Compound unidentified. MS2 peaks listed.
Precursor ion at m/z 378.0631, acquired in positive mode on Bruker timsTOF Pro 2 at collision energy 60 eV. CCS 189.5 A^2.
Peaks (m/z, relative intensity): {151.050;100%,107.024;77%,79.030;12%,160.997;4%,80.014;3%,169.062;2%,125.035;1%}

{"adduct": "[M+H]+", "formula": "C15H12ClF4N3O2", "smiles": "O=C(NC(c1ccc(F)c(Cl)c1)C(F)(F)F)c1cn2c(n1)COCC2", "name": "N-[1-(3-chloro-4-fluorophenyl)-2,2,2-trifluoroethyl]-5H,6H,8H-imidazo[2,1-c][1,4]oxazine-2-carboxamide"}
